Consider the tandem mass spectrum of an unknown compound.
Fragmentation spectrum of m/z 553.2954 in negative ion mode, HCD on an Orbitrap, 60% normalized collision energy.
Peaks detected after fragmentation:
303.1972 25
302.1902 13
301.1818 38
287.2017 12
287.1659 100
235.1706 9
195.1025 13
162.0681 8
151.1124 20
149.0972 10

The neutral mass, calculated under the [M+Cl]- assumption, is 553.2954 - 34.9694 = 518.3260 Da.
Considering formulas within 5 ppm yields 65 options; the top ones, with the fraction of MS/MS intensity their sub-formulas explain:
C31H42N4O3 +0.6 ppm, 100%
C24H42N10OS -0.7 ppm, 100%
C29H44F2N4S +1.0 ppm, 100%
C30H46O7 +3.2 ppm, 100%
Rather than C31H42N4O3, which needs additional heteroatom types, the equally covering C30H46O7 is selected (+3.2 ppm, RDBE 8).
Working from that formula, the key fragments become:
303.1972 C19H27O3-, loss of C11H19ClO4
302.1902 C19H26O3-, loss of C11H20ClO4
301.1818 C19H25O3-, loss of C11H21ClO4
287.2017 C19H27O2-, loss of C11H19ClO5
287.1659 C18H23O3-, loss of C12H23ClO4
195.1025 C11H15O3-, loss of C19H31ClO4
151.1124 C10H15O-, loss of C20H31ClO6
Annotation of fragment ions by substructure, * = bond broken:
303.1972 *C1(C)CC(=O)C2=C(C(O)CC3C2(C)CCC(O)C3(C)C)C1(*)C
302.1902 *C1(C)CC(=O)C2=C(C(O)CC3C2(C)CCC(O)C3(C)C)C1(*)C
301.1818 *C1(C)CC(=O)C2=C(C(O)CC3C2(C)CCC(O)C3(C)C)C1(*)C
151.1124 *CC1C(*)(C)CCC(O)C1(C)C
Structure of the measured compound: Ganoderic Acid C2, C30H46O7, CC(CC(=O)CC(C)C1CC(O)C2(C)C3=C(C(=O)CC12C)C1(C)CCC(O)C(C)(C)C1CC3O)C(=O)O.
Class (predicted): Lipids and lipid-like molecules > Prenol lipids
